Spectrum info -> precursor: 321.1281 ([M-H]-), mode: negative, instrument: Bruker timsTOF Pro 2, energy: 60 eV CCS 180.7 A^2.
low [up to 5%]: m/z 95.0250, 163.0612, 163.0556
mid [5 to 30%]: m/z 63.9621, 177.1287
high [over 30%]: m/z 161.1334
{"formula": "C16H22N2O3S", "fragments": "161.1334 C12H17-; 95.0250 C4H3N2O-; 63.9621 O2S-", "smiles": "Cc1conc1NS(=O)(=O)c1c(C)cc(C(C)(C)C)cc1C"}
